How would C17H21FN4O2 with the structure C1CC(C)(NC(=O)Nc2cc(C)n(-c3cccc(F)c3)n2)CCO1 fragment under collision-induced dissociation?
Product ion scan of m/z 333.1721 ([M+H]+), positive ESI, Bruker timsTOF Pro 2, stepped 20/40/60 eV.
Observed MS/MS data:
| m/z | rel. int. |
|---|---|
| 235.0995 | 999 |
| 218.0730 | 800 |
| 148.0564 | 105 |
| 192.0937 | 86 |
| 135.0484 | 83 |
| 149.0536 | 68 |
| 150.0603 | 64 |
| 333.1718 | 60 |
| 175.0656 | 50 |
| 151.0676 | 41 |
| 81.0695 | 22 |
| 190.0778 | 21 |
| 163.0672 | 21 |
